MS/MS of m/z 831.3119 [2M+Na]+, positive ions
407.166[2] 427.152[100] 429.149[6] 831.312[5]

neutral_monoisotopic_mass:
404.1615
Anyone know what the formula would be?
C20H25ClN4O3
Instrument:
Bruker timsTOF Pro 2
Which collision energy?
20/40/60 eV combined
Collision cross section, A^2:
278.7
